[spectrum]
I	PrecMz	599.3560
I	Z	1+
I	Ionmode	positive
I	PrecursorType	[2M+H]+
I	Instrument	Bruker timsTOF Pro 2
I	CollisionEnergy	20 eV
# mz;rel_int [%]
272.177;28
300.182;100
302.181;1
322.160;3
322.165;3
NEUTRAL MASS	299.1746
FORMULA	C16H21N5O
PRECURSOR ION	C32H43N10O2+
RDBE	9
SMILES	CN(C(=O)Cn1nnc(-c2ccccc2)n1)C1CCCCC1
NAME	N-cyclohexyl-N-methyl-2-(5-phenyl-2H-1,2,3,4-tetrazol-2-yl)acetamide
